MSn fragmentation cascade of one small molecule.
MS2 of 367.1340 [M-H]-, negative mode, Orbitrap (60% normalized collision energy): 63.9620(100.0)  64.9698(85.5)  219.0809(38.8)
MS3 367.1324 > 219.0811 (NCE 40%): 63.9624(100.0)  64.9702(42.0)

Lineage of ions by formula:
C17H23N2O5S- -(C9H8O2)-> C8H15N2O3S-
- Elemental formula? C17H24N2O5S
- Structure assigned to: 2,3-dimethyl-5-({4-methyl-octahydro-2H-pyrido[4,3-b][1,4]oxazin-6-yl}sulfonyl)benzoic acid
- Structure, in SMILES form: C12CN(S(=O)(=O)c3cc(C)c(C)c(C(=O)O)c3)CCC1OCCN2C
